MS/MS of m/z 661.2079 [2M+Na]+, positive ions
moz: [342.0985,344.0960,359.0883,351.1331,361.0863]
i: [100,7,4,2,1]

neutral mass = 319.1090
formula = C13H21NO6S
instrument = Bruker timsTOF Pro 2
collision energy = 40 eV
ccs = 253.2
